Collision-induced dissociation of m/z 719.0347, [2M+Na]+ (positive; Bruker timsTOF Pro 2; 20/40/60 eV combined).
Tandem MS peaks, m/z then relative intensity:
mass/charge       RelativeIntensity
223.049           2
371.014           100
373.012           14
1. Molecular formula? C15H12N2O4S2
